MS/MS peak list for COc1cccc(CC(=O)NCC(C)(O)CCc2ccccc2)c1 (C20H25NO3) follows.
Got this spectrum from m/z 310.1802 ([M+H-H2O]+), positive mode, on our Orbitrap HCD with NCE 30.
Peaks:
**large, above 30% of base peak** 145.1010,162.1276
**medium, 5-30%** 121.0645,149.0595
**small, below 5%** 91.0539,105.0696,117.0696,166.0863,310.1813
